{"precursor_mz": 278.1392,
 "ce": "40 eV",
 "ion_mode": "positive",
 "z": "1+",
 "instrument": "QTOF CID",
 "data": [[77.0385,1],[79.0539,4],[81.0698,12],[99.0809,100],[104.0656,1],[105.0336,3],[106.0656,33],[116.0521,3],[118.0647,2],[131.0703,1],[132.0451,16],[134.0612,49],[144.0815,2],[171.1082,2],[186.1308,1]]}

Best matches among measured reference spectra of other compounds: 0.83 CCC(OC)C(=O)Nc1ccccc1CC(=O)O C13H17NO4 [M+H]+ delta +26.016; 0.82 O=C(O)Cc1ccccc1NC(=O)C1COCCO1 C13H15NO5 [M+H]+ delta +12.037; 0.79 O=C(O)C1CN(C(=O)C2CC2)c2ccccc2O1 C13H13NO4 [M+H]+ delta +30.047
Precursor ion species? [M+H]+
What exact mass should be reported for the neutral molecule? 277.1314
Formula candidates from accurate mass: C15H19NO4 (+1.9 ppm), C8H16F5N5 (-2.4 ppm), C10H20ClN5O2 (+4.9 ppm), C15H20ClN3 (-9.6 ppm); 15 CHNOPSFCl formulas within 10 ppm
Give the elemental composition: C15H19NO4
Precursor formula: C15H20NO4+
Annotated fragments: 134.0612 C8H8NO+, 106.0656 C7H8N+, 99.0809 C6H11O+
What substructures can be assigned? carboxylic acid; amide; benzene ring
Identify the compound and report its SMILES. CC1CC(C)C(C(=O)Nc2ccccc2CC(=O)O)O1
Name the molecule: 2-[2-(3,5-dimethyloxolane-2-amido)phenyl]acetic acid
